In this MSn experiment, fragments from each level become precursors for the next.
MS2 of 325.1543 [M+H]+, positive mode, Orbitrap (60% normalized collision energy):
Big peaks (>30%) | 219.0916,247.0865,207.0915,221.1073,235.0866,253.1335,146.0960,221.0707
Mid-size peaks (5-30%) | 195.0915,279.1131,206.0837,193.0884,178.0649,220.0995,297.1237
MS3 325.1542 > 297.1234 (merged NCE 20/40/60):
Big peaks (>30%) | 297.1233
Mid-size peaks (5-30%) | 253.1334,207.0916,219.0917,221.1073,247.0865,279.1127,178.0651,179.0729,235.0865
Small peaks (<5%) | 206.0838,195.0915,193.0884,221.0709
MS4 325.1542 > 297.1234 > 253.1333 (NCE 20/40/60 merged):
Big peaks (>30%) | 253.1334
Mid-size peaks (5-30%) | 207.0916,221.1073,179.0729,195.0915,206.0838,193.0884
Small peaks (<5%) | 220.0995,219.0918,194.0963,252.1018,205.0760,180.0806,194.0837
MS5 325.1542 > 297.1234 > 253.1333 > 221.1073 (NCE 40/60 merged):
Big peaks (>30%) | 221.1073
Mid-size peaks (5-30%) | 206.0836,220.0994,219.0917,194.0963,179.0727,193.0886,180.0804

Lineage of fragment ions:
C19H21N2O3+ -(C2H4)-> C17H17N2O3+ -(CO2)-> C16H17N2O+ -(CH4O)-> C15H13N2+
{"formula": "C19H20N2O3", "smiles": "COCCNc1c(C(=O)OCC)cnc2c1ccc1ccccc12"}
